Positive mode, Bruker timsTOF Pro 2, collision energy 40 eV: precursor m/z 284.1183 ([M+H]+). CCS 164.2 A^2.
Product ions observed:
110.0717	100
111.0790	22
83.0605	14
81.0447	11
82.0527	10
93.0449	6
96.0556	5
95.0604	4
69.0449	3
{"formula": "C11H17N5O2S", "groups": "sulfonamide, pyrazole", "smiles": "CC(C)n1cc(S(=O)(=O)N(C)c2ccn(C)n2)cn1"}
